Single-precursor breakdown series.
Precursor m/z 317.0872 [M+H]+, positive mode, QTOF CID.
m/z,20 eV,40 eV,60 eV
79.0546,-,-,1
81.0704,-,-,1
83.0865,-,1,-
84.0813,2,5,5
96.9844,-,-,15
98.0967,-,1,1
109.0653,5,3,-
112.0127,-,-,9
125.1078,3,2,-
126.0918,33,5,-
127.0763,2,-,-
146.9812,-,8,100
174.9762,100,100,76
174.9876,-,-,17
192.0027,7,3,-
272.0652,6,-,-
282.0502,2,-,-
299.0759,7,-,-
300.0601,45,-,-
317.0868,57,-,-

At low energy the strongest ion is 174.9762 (C7H2ClF2O+), but at high energy 146.9812 (C6H2ClF2+) outgrows it.
So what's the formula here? C14H15ClF2N2O2
Structure, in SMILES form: CC1(C)NC(=O)CCC1NC(=O)c1cc(F)c(Cl)cc1F
